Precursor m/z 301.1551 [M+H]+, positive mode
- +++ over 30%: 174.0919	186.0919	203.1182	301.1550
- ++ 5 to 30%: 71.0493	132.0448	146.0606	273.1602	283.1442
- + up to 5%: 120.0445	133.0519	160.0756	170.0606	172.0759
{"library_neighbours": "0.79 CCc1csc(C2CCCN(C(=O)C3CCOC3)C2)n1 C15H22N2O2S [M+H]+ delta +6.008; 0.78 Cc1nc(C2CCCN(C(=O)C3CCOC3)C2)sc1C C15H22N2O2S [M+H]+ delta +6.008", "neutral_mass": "300.1474", "formula": "C17H20N2O3", "fragments": "203.1182 C12H15N2O+; 186.0919 C12H12NO+; 174.0919 C11H12NO+", "smiles": "O=C(C1CCCO1)N1CCCC(c2nc3ccccc3o2)C1", "instrument": "Bruker timsTOF Pro 2", "collision_energy": "20/40/60 eV combined", "ccs": "166.2"}
